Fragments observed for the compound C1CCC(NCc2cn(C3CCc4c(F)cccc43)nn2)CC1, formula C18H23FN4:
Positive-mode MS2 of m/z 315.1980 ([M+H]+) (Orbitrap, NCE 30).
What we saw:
STRONG at m/z 71.0602, 135.0603, 136.1120, 181.1449.
MEDIUM at m/z 44.0494, 54.0337, 70.0398, 83.0853, 99.0663, 112.1119.
WEAK at m/z 55.0541, 153.1385, 188.0873.
